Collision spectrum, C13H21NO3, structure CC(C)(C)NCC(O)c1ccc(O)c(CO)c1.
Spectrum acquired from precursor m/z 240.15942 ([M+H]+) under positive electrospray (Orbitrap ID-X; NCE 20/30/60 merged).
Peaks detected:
55.01761 = 3
57.06974 = 8 = C4H9+
79.05389 = 6 = C6H7+
80.04915 = 3 = C5H6N+
91.05391 = 10 = C7H7+
93.06956 = 7 = C7H9+
95.04885 = 4 = C6H7O+
103.05392 = 6 = C8H7+
118.06489 = 2 = C8H8N+
120.08056 = 6 = C8H10N+
121.06453 = 16 = C8H9O+
130.06493 = 10 = C9H8N+
133.05197 = 10 = C8H7NO+
148.07561 = 100 = C9H10NO+
166.08634 = 35 = C9H12NO2+
222.14898 = 20 = C13H20NO2+
